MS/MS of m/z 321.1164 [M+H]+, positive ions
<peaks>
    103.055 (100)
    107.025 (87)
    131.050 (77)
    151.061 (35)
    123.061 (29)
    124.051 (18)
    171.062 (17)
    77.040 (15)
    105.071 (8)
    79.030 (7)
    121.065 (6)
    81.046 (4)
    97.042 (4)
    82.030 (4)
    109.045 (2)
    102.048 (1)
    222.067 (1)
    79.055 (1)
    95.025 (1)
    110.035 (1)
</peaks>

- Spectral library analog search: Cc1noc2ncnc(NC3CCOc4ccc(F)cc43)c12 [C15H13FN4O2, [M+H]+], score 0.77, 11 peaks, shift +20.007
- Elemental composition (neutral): C15H14F2N4O2
- Fragment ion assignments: 171.062 C9H9F2O+; 151.061 C6H7N4O+
- Annotation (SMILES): N(c1ncnc2onc(C)c12)C(C)c1ccccc1OC(F)F
- MS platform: Bruker timsTOF Pro 2
- Which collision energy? 40 eV
- Collision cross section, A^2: 168.4
